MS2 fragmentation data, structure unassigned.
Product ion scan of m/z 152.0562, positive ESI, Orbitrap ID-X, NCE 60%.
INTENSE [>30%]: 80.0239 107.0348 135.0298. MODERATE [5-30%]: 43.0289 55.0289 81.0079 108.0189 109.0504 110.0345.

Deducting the [M+H]+ adduct from the precursor gives 152.0562 - 1.0073 = 151.0489 Da.
Candidates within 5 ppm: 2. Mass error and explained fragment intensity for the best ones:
C5H13NS2 -0.1 ppm, 0%
C5H5N5O -3.2 ppm, 100%
C5H13NS2 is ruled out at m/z 107.0348, a fragment that C5H5N5O explains as C4H3N4+.
Formula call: C5H5N5O | -3.2 ppm | RDBE 6
Key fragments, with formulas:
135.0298 C5H3N4O+, loss of ammonia (H3N)
109.0504 C4H5N4+, loss of CHNO
107.0348 C4H3N4+, loss of CH3NO
Assign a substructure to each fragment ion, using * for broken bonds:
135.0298 *c1[nH]c(=O)nc2nc[nH]c12
The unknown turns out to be Isoxanthopterin; its formula is C5H5N5O and its SMILES is c12nc[nH]c1c(N)[nH]c(=O)n2.
To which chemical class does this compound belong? Organoheterocyclic compounds > Imidazopyrimidines
